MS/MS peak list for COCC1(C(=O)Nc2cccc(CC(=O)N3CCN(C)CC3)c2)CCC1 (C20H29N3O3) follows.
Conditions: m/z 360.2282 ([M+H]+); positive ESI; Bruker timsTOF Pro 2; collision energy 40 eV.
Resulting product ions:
Tall (> 30 %) | 101.108 [C5H13N2+]
Medium (5–30 %) | 134.061 [C8H8NO+],172.076 [C11H10NO+],172.113 [C12H14N+],182.097 [C13H12N+],200.108 [C13H14NO+],232.135 [C14H18NO2+],289.155 [C16H21N2O3+],317.187 [C18H25N2O3+]
Short (≤ 5 %) | 67.055 [C5H7+],106.066 [C7H8N+],144.082 [C10H10N+],204.103 [C12H14NO2+]
Collision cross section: 185.0
